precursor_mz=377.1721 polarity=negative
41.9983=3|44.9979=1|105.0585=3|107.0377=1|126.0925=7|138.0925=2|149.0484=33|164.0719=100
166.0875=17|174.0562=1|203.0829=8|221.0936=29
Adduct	[M+HCOO]-
Neutral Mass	332.1736
Formula	C18H24N2O4
Precursor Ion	C19H25N2O6-
Fragments	221.0936 C11H13N2O3-, 203.0829 C11H11N2O2-, 166.0875 C9H12NO2-, 164.0719 C9H10NO2-, 149.0484 C8H7NO2-, 126.0925 C7H12NO-, 105.0585 C7H7N-
Rdbe	8
Smiles	N(CC(=O)Nc1ccc(C(=O)OC)cc1C)C(=O)C1CCCCC1
Instrument	Orbitrap ID-X
Collision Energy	NCE 60%
